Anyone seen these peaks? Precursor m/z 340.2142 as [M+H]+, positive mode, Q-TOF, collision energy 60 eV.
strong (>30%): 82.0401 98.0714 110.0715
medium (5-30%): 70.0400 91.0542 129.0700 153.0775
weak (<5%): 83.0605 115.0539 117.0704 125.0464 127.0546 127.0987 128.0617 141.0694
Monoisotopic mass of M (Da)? 339.2059
Product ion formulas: 110.0715 C5H8N3+, 98.0714 C4H8N3+, 82.0401 C3H4N3+
Peak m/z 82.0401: C3H4N3+
What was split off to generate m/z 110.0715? C14H18N2O
From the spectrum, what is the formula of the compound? C19H25N5O
Proposed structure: C12CCCCC1(c1ccccc1)N(C(=O)NCc1nncn1CC)C2
